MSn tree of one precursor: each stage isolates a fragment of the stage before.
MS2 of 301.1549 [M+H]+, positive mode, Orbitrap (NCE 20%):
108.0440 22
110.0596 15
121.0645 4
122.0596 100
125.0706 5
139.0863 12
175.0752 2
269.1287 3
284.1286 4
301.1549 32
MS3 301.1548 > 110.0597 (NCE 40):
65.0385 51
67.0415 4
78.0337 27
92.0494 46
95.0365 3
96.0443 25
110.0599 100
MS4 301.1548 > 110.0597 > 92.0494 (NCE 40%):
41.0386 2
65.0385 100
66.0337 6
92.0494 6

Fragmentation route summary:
C17H21N2O3+ -(C11H13NO2)-> C6H8NO+ -(H2O)-> C6H6N+
formula: C17H20N2O3
smiles: c1cc(OC)ccc1CCC(=O)NCc1cccnc1OC
